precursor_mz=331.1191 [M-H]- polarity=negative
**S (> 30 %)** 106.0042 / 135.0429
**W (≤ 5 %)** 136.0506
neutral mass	332.1273
formula	C19H16N4O2
smiles	o1c(CC)nc(C#N)c1NN=Cc1cccc(Oc2ccccc2)c1
instrument	Orbitrap ID-X, MSn scans merged into one pseudo-MS2
collision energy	stepped or merged NCE 15/20/40/60
